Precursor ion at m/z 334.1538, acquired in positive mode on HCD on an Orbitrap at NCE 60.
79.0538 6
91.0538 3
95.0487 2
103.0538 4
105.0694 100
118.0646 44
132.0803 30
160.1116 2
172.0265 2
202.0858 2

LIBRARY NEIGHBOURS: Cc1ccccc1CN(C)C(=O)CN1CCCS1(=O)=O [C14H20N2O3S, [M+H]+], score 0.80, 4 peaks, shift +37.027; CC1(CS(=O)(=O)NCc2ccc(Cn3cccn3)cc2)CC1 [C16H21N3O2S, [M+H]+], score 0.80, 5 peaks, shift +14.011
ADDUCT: [M+H]+
NEUTRAL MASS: 333.1477
CANDIDATE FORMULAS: C11H25ClFN3O5 (-0.5 ppm), C14H24ClN3O4 (+3.0 ppm), C20H19N3O2 (-3.6 ppm), C16H15N9 (+4.4 ppm); 23 CHNOPSFCl formulas within 5 ppm
FORMULA: C20H19N3O2
FRAGMENTS: 132.0803 C9H10N+, 118.0646 C8H8N+, 105.0694 C8H9+
DIAGNOSTIC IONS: 91.0538 = benzyl/tropylium
GROUPS: methoxy, tertiary amine, nitrile, benzene ring
NAME: 5-(3-(Isoindolin-2-yl)propoxy)-4-methoxyisophthalonitrile
SMILES: COc1c(C#N)cc(C#N)cc1OCCCN1Cc2ccccc2C1
